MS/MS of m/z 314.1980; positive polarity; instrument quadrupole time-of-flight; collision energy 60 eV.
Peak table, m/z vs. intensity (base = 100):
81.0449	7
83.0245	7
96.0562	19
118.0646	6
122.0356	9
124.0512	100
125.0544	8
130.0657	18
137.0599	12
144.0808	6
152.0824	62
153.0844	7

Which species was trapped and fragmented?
[M+H]+
What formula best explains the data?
C17H23N5O
Precursor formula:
C17H24N5O+
What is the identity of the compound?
N-(3-ethyl-1-methyl-1H-pyrazol-5-yl)-4-(pyridin-4-yl)piperidine-1-carboxamide
Q: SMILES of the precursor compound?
CCc1cc(NC(=O)N2CCC(c3ccncc3)CC2)n(C)n1
